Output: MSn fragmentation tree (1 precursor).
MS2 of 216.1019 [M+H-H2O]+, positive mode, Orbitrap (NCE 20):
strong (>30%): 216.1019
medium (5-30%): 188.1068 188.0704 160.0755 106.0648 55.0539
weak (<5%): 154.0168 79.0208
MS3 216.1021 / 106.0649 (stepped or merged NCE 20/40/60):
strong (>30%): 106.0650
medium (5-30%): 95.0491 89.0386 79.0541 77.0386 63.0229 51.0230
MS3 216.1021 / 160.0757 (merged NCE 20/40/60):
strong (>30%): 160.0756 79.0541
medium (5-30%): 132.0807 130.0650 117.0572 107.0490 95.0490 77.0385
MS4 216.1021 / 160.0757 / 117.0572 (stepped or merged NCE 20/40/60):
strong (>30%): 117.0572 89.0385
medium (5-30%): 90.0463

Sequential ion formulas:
C13H14NO2+, minus C6H6O2 gives C7H8N+
C13H14NO2+, minus C3H4O gives C10H10NO+, minus C2H3O gives C8H7N+
1. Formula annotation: C13H15NO3
2. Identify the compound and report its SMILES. Cc1ccc(NC(=O)C2CCC2)cc1C(=O)O
